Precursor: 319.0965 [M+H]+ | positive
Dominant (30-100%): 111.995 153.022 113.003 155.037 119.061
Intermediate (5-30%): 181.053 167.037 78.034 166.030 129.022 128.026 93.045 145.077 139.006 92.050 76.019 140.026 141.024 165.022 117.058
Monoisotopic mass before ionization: 318.0884. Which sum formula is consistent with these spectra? C15H15ClN4O2. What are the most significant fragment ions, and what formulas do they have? 155.037 C7H8ClN2+, 153.022 C7H6ClN2+, 111.995 C5H3ClN+. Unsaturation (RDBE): 10. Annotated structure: c1(C(=O)O)cccc(N2CCN(c3ncccc3Cl)CC2)n1. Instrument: Bruker timsTOF Pro 2. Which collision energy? 60 eV. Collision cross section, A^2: 172.5.
